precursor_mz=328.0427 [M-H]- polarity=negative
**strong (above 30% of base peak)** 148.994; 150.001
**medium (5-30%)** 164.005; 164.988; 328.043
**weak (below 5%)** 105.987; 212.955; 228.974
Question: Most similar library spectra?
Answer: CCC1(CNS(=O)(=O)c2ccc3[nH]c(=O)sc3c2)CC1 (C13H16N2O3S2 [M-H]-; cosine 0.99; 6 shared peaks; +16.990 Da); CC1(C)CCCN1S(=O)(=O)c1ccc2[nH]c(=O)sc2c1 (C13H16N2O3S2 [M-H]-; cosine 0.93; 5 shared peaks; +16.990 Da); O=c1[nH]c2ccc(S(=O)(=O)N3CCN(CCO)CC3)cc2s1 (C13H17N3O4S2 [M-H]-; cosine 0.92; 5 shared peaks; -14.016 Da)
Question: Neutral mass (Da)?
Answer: 329.0504
Question: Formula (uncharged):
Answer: C12H15N3O4S2
Question: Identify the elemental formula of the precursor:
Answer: C12H14N3O4S2-
Question: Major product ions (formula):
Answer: 212.955 C7H3NO3S2-, 150.001 C7H4NOS-, 148.994 C7H3NOS-
Question: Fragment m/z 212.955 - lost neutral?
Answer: C5H11N2O
Question: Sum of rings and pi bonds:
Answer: 7
Question: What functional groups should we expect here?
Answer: amide; sulfonamide; benzene ring; thiazole
Question: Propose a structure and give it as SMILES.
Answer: CCNC(=O)C(C)NS(=O)(=O)c1ccc2[nH]c(=O)sc2c1
Question: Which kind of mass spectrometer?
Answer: Bruker timsTOF Pro 2
Question: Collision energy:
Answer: 40 eV
Question: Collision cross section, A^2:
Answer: 179.0
